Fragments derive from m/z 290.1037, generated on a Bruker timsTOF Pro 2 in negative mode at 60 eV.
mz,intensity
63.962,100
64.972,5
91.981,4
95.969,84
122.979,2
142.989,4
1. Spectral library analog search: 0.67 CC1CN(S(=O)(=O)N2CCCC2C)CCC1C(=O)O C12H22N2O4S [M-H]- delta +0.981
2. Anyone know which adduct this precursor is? [M-H]-
3. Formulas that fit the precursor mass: C13H19F2NO2S (+1.8 ppm), C12H18FNO6 (-2.9 ppm), C13H14FN5O2 (-7.5 ppm); 27 CHNOPSFCl formulas within 10 ppm
4. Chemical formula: C13H19F2NO2S
5. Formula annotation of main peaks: 91.981 CH2NO2S-, 64.972 HO2S-, 63.962 O2S-
6. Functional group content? sulfonamide, benzene ring
7. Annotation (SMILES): Cc1c(C)c(C)c(S(=O)(=O)NCC(F)F)c(C)c1C
